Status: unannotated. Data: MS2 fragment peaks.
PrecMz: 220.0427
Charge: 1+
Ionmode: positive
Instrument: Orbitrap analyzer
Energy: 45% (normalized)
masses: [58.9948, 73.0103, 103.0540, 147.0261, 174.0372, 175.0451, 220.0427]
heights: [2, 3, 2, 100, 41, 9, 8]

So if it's [M+H]+, the molecule itself is 220.0427 - 1.0073 = 219.0354 Da.
Formula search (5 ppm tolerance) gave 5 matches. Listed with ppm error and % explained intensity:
C11H9NO2S +0.1 ppm, 100%
C5H8F3NO5 -0.2 ppm, 95%
C9H3F2N5 -1.0 ppm, 0%
C6H10ClN5S +4.0 ppm, 3%
C6H12F3NS2 -4.1 ppm, 3%
Preferred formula C11H9NO2S -- +0.1 ppm, RDBE 8, strongest fragment support.
Interpretation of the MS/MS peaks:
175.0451 C10H9NS+, loss of CHO2
174.0372 C10H8NS+, loss of formic acid (or H2O + CO) (CH2O2)
Confirmed: O=C(O)Cc1scnc1-c1ccccc1 (C11H9NO2S).
